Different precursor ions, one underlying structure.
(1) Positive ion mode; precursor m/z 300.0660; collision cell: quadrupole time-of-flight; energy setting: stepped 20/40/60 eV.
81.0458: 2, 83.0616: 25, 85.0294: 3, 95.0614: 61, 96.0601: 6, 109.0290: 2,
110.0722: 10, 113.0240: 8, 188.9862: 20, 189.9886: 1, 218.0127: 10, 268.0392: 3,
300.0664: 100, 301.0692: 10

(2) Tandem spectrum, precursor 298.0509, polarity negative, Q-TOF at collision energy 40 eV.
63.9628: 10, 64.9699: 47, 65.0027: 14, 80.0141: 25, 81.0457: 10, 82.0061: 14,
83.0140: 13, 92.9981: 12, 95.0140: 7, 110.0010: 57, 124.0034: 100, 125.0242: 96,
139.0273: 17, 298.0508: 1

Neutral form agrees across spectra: 299.0587 from 300.0660 as [M+H]+, 299.0582 from 298.0509 as [M-H]-.
Q: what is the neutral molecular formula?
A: C11H13N3O5S
Q: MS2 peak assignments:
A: from the [M-H]- precursor, 125.0242 C6H5O3-; 92.9981 C5HO2-; 83.0140 C4H3O2-; 65.0027 C4HO-; 64.9699 HO2S-
Q: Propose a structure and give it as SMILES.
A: COC(=O)c1ccc(S(=O)(=O)NCc2ccnn2C)o1
